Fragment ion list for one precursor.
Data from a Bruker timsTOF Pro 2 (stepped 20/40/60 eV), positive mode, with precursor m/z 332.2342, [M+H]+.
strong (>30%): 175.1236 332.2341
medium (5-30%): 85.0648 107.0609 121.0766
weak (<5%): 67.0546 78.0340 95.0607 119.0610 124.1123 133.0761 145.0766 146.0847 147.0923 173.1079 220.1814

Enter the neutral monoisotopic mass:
331.2260
Deduce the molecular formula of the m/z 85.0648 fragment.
C5H9O+
Product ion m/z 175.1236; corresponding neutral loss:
C8H15NO2
State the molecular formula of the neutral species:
C19H29N3O2
Note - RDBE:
7
What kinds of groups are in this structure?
amide; aniline nitrogen; pyridine; piperidine
What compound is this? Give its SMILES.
CCN(CC1CCN(c2ccccn2)CC1)C(=O)C1CCOCC1
